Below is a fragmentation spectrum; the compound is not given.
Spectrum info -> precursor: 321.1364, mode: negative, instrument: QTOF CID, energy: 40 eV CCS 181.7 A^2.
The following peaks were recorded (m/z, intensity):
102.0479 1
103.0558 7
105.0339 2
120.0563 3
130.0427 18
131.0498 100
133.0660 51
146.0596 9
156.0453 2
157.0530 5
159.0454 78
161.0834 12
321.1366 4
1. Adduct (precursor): [M-H]-
2. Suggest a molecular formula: C18H18N4O2
3. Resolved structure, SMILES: Cc1nn(C)c2ncc(NC(=O)C3CCc4cccc(O)c43)cc12
4. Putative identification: N-{1,3-dimethyl-1H-pyrazolo[3,4-b]pyridin-5-yl}-7-hydroxy-2,3-dihydro-1H-indene-1-carboxamide
